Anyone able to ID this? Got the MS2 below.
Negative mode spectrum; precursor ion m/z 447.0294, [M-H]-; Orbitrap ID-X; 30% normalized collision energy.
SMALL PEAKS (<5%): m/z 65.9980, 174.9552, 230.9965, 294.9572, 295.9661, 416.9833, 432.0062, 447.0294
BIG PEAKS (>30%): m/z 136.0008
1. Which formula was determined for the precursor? C17H14F3N2O5S2-
2. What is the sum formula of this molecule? C17H15F3N2O5S2
3. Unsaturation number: 10
4. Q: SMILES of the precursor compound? c1(NS(=O)(=O)c2cc(-c3cc(C(F)(F)F)on3)sc2C)ccc(OC)c(OC)c1
5. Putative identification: N-(3,4-dimethoxyphenyl)-2-methyl-5-[5-(trifluoromethyl)-1,2-oxazol-3-yl]thiophene-3-sulfonamide
